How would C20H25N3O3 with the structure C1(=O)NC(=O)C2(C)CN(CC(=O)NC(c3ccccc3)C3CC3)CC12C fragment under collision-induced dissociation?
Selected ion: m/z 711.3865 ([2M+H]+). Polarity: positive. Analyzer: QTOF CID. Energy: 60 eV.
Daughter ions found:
91.0513	43
91.0539	77
129.0685	33
131.0858	999
134.0946	23
179.0830	41
181.0967	115
181.1017	63
CCS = 259.2
